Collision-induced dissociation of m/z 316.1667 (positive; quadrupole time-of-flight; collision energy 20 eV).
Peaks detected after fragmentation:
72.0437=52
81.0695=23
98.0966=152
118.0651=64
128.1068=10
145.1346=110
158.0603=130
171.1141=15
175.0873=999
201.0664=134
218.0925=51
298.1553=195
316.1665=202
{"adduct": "[M+H]+", "neutral_mass": "315.1583", "precursor_ion": "C17H22N3O3+", "fragments": "298.1553 C17H20N3O2+; 201.0664 C11H9N2O2+; 175.0873 C10H11N2O+; 158.0603 C10H8NO+; 98.0966 C6H12N+", "neutral_losses": "H2O (water) to 298.1553", "formula": "C17H21N3O3", "rdbe": "9", "groups": "alcohol, urea, benzene ring", "smiles": "O=C(NCc1cc(-c2ccccc2)no1)NC1CCC(O)CC1"}
